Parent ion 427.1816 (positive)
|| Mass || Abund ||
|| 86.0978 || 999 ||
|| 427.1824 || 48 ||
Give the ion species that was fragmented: [M+H]+
Determine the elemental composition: C19H27FN4O4S
Total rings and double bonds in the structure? 8
What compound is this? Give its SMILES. CCN(CC)Cc1nc(C2(NS(=O)(=O)c3ccc(OC)c(F)c3)CCCC2)no1
Instrument: Bruker timsTOF Pro 2
Collision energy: 20/40/60 eV combined
Collision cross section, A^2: 198.6
